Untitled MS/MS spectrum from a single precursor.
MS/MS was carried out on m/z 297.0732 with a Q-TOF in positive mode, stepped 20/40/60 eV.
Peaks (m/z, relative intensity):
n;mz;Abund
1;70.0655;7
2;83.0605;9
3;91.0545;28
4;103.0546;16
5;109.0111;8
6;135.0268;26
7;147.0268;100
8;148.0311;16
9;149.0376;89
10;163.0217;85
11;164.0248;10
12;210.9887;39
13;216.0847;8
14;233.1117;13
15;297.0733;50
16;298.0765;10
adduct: [M+H]+
formula: C13H16N2O2S2
groups: primary amine; sulfonamide; benzene ring; pyrrolidine; thiophene
smiles: Cc1sc2ccccc2c1S(=O)(=O)N1CCC(N)C1
